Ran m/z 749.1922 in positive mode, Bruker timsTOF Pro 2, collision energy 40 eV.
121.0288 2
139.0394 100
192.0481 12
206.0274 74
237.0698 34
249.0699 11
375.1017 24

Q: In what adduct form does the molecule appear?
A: [2M+H]+
Q: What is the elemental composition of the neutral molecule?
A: C18H18N2O5S
Q: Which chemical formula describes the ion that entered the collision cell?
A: C36H37N4O10S2+
Q: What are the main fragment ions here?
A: 206.0274 C10H8NO2S+, 192.0481 C10H10NOS+, 139.0394 C7H7O3+
Q: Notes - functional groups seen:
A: carboxylic acid; amide; lactam; thioether; benzene ring; furan
Q: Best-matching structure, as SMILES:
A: Cc1oc(CN(C)C(=O)c2ccc3c(c2)NC(=O)C(C)S3)cc1C(=O)O
